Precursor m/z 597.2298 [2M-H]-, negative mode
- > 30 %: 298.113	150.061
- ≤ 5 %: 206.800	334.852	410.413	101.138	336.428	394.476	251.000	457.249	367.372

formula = C14H21NO4S
smiles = Cc1cc(CNS(=O)(=O)CC(C)(C)C)ccc1C(=O)O
instrument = Bruker timsTOF Pro 2
collision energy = 20/40/60 eV combined
ccs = 227.8
